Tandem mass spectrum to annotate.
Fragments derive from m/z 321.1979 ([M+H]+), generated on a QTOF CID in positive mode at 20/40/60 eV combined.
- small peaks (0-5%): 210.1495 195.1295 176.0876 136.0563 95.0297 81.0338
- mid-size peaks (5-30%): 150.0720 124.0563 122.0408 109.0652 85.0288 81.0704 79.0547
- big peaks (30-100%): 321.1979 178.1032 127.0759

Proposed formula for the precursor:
C18H26FN2O2+
Which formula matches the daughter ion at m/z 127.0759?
C7H11O2+
Which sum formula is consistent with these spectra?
C18H25FN2O2
What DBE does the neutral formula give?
7
Identify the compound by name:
N-[1-(3-fluorophenyl)piperidin-4-yl]-3-(oxolan-2-yl)propanamide
Deduced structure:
O=C(CCC1CCCO1)NC1CCN(c2cccc(F)c2)CC1
